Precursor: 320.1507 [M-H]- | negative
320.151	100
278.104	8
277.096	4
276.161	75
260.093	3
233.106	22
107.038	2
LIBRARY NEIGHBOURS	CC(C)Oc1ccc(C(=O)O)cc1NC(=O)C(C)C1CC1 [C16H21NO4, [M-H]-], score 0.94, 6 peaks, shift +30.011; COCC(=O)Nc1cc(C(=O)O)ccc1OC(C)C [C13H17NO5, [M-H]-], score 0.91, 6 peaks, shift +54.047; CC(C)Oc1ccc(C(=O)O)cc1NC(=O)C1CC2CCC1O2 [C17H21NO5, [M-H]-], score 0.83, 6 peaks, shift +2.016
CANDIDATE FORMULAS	C17H23NO5 (+1.1 ppm), C10H20F5N5O (-2.6 ppm), C7H22ClF2N9O (-7.5 ppm), C14H27NO5S (-9.4 ppm); 27 CHNOPSFCl formulas within 10 ppm
FORMULA	C17H23NO5
SMILES	CC(C)Oc1ccc(C(=O)O)cc1NC(=O)CC1CCCCO1
NAME	3-[2-(oxan-2-yl)acetamido]-4-(propan-2-yloxy)benzoic acid
INSTRUMENT	Bruker timsTOF Pro 2
COLLISION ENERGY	20 eV
CCS	184.7
